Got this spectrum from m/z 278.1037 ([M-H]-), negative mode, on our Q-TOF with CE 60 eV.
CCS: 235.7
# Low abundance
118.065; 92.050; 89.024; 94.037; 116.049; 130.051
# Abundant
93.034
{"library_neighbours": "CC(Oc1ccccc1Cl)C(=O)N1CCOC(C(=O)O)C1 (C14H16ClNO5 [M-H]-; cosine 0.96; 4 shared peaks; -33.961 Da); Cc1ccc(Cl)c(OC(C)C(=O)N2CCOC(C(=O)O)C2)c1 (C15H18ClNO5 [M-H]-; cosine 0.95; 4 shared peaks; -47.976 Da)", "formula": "C14H17NO5", "precursor_ion": "C14H16NO5-", "groups": "carboxylic acid, amide, benzene ring, morpholine", "name": "4-(2-phenoxypropanoyl)morpholine-2-carboxylic acid", "smiles": "CC(Oc1ccccc1)C(=O)N1CCOC(C(=O)O)C1"}
